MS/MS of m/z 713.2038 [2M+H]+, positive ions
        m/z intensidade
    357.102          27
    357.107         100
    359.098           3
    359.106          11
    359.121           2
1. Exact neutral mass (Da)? 356.0977
2. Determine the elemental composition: C14H20N4O3S2
3. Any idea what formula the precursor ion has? C28H41N8O6S4+
4. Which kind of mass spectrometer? Bruker timsTOF Pro 2
5. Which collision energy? 20 eV
6. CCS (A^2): 248.8
